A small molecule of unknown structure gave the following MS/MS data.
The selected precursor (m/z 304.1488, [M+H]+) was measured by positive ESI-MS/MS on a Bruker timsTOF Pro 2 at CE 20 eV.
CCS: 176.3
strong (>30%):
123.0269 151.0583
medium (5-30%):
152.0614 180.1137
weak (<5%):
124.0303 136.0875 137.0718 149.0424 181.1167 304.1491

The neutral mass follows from [M+H]+ as 304.1488 - 1.0073 = 303.1415 Da.
With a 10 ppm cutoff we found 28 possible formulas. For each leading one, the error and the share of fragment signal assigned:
C16H21N3OS +3.3 ppm, 98%
C13H19F2N3O3 +6.8 ppm, 100%
C9H18FN9S +8.4 ppm, 100%
Fragment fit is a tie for C16H21N3OS and C13H19F2N3O3. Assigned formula C16H21N3OS (+3.3 ppm, RDBE 8).
Which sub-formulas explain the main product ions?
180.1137 C9H14N3O+, loss of C7H8S
151.0583 C9H11S+, loss of C7H11N3O
137.0718 C7H9N2O+, loss of C9H13NS
123.0269 C7H7S+, loss of C9H15N3O
Bond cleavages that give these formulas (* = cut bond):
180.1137 *CCNC(=O)c1cc(CCC)n[nH]1
151.0583 *CCSc1ccc(C)cc1
137.0718 *C(=O)c1cc(CCC)n[nH]1
123.0269 *Sc1ccc(C)cc1
Final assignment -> N-{2-[(4-methylphenyl)sulfanyl]ethyl}-3-propyl-1H-pyrazole-5-carboxamide, C16H21N3OS, CCCc1cc(C(=O)NCCSc2ccc(C)cc2)[nH]n1
